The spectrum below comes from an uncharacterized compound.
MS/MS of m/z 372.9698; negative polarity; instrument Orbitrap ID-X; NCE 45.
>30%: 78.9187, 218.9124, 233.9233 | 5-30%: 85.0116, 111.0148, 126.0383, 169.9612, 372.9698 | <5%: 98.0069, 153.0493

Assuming [M-H]-, what neutral mass results? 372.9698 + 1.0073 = 373.9771 Da.
The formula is C13H15BrN2O2S2 (+3.3 ppm, RDBE 7).
Here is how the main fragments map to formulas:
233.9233 C6H5BrNO2S-, loss of C7H9NS
218.9124 C6H4BrO2S-, loss of C7H10N2S
126.0383 C6H8NS-, loss of C7H6BrNO2S
111.0148 C5H5NS-, loss of C8H9BrNO2S
78.9187 Br-, loss of C13H14N2O2S2; bromide
Fragments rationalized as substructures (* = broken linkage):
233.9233 *NS(=O)(=O)c1ccc(Br)cc1
218.9124 *S(=O)(=O)c1ccc(Br)cc1
126.0383 *Cc1sc(C)nc1C
111.0148 *c1sc(C)nc1C
These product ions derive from Cc1nc(C)c(CCNS(=O)(=O)c2ccc(Br)cc2)s1, molecular formula C13H15BrN2O2S2.
